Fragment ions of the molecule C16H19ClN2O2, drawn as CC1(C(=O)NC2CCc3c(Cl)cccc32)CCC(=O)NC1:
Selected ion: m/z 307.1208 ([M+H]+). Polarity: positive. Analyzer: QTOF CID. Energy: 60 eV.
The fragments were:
strong (>30%): 115.055 116.063
medium (5-30%): 151.031
weak (<5%): 112.076 125.016 149.016
Collision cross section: 176.1
